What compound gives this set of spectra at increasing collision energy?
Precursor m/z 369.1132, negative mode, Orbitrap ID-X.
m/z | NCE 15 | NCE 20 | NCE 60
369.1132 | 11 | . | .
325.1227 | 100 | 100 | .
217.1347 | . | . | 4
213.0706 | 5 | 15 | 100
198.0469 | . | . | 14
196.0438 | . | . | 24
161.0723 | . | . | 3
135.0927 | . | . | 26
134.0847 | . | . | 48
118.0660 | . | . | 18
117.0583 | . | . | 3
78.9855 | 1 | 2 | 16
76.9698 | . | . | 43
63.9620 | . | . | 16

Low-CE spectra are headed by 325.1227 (C15H21N2O4S-); high-CE spectra are headed by 213.0706 (C9H13N2O2S-).
{"adduct": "[M-H]-", "fragments": "325.1227 C15H21N2O4S-, 213.0706 C9H13N2O2S-, 198.0469 C8H10N2O2S-, 196.0438 C9H10NO2S-, 135.0927 C8H11N2-, 134.0847 C8H10N2-, 118.0660 C8H8N-, 78.9855 CH3O2S-", "formula": "C16H22N2O6S", "smiles": "CC(NC(=O)C1(C(=O)O)CCOCC1)c1cccc(NS(C)(=O)=O)c1"}
